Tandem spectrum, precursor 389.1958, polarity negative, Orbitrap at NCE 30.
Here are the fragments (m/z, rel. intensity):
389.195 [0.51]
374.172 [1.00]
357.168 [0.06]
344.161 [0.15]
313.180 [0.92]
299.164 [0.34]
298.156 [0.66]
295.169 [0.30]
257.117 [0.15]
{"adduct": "[M-H]-", "formula": "C22H30O6", "smiles": "COc1c(C(C)C)c(O)c(O)c2c1C(OC)C1OC(=O)C23CCCC(C)(C)C13", "name": "11,12-Dihydroxy-7,14-dimethoxy-8,11,13-abietatrien-20,6-olide", "reported_from": "Salvia rosmarinus, Salvia officinalis"}
